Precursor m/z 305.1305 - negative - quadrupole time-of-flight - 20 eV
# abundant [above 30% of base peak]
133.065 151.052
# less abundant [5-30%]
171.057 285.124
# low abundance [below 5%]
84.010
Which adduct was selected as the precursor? [M-H]-. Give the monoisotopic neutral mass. 306.1380. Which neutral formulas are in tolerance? C16H19FN2O3 (-0.6 ppm), C12H18N8S (+0.9 ppm), C8H21ClF2N6O2 (-1.6 ppm), C19H18N2O2 (+3.1 ppm), C14H16F2N6 (-8.7 ppm); 32 CHNOPSFCl formulas within 10 ppm. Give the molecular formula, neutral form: C16H19FN2O3. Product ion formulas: 285.124 C16H17N2O3-; 171.057 C7H8FN2O2-; 151.052 C7H7N2O2-; 133.065 C9H9O-. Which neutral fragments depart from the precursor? FH (hydrogen fluoride) to 285.124. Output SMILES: NC(=O)C1CC(F)CN1C(=O)COc1ccc2c(c1)CCC2. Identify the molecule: (2S,4R)-1-[2-(2,3-dihydro-1H-inden-5-yloxy)acetyl]-4-fluoropyrrolidine-2-carboxamide.
